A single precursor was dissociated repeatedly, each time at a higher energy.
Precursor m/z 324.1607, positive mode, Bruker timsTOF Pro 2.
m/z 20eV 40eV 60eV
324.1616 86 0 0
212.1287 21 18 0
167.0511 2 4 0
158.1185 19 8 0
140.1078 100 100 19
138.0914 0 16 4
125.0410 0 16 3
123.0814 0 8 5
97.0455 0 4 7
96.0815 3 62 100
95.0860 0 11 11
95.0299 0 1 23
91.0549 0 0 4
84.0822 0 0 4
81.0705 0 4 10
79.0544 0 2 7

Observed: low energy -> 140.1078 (C8H14NO+) base peak; high energy -> 96.0815 (C6H10N+) base peak.
1. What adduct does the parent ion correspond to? [M+H]+
2. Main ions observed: 158.1185 C8H16NO2+, 140.1078 C8H14NO+, 138.0914 C8H12NO+, 125.0410 C7H6FO+, 96.0815 C6H10N+, 95.0860 C7H11+, 95.0299 C6H4F+
3. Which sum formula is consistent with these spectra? C17H22FNO4
4. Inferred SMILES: O=C(O)CCC1CCCN(C(=O)CCOc2ccc(F)cc2)C1
